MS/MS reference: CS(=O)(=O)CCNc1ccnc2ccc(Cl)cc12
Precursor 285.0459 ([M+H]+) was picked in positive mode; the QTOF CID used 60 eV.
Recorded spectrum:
(89.0390,3)
(116.0502,11)
(128.0502,4) = C9H6N+
(142.0530,2) = C9H6N2+
(143.0609,28) = C9H7N2+
(143.0738,5)
(151.0189,37)
(155.0611,3) = C10H7N2+
(163.0189,10)
(169.0766,12) = C11H9N2+
(170.0843,9) = C11H10N2+
(177.0260,6)
(178.0337,31)
(190.0301,24)
(203.0381,16) = C11H8ClN2+
(205.0536,100) = C11H10ClN2+
CCS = 159.8
